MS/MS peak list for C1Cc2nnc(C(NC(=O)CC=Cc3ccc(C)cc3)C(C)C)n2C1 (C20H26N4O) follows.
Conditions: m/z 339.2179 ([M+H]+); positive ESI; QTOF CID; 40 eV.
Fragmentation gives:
**high, above 30% of base peak** 164.1189 [C9H14N3+], 110.0719 [C5H8N3+]
**mid, 5-30%** 181.1455 [C9H17N4+], 131.0861 [C10H11+]
**low, below 5%** 136.0872 [C7H10N3+], 91.0547 [C7H7+], 82.0409 [C3H4N3+], 72.0817 [C4H10N+]
Collision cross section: 190.4
